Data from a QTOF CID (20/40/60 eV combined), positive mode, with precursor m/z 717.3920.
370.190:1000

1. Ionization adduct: [2M+Na]+
2. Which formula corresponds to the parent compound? C19H26FN3O2
